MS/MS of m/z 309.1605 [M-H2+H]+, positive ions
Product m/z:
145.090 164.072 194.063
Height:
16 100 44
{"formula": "C19H22N2O2", "precursor_ion": "C19H21N2O2+", "fragments": "164.072 C9H10NO2+; 145.090 C10H11N+", "smiles": "CCCOc1cccnc1C(=O)N1CCc2cc(C)c(C)cc21", "instrument": "Bruker timsTOF Pro 2", "collision_energy": "stepped 20/40 eV", "ccs": "192.5"}
